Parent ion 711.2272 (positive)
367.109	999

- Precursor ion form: [2M+Na]+
- what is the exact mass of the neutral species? 344.1195
- Give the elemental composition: C18H20N2O3S
- Determine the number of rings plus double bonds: 10
- Instrument: Bruker timsTOF Pro 2
- Collision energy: 40 eV
- CCS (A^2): 261.5
